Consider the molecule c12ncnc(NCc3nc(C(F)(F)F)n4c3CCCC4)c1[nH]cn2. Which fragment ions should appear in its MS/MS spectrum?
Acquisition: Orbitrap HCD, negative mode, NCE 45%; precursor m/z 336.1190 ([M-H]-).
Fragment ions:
minor [<5%]: 146.0467 [C6H4N5-], 336.1186 [C14H13F3N7-]
moderate [5-30%]: 107.0358, 133.0389 [C5H3N5-]
major [>30%]: 134.0466 [C5H4N5-]
